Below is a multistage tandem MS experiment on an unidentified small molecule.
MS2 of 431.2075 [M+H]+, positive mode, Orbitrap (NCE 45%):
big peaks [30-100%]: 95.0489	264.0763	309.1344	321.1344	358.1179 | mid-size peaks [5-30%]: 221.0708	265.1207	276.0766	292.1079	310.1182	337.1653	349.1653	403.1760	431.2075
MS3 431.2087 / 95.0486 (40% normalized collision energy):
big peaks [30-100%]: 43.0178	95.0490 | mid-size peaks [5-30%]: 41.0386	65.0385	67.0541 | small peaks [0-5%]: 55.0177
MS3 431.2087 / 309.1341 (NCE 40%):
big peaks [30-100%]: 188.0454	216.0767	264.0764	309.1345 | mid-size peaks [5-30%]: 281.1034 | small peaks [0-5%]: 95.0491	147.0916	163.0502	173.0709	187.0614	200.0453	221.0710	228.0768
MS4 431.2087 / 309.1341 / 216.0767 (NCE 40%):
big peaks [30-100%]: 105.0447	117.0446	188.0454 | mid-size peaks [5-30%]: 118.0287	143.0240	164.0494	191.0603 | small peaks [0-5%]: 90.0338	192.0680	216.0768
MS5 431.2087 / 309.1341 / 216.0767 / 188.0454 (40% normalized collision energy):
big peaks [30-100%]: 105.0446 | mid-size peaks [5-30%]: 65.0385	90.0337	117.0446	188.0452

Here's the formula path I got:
C25H27N4O3+, minus C19H20N4O2 gives C6H7O+
C25H27N4O3+, minus C8H10O gives C17H17N4O2+
Q: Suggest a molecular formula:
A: C25H26N4O3
Q: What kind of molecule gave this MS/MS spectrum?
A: Diazanaphthalenes / Benzodiazines
Q: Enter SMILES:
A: CCN(CC)c1nc2cc(C(=O)NCc3ccc(C)o3)ccc2c(=O)n1-c1ccccc1
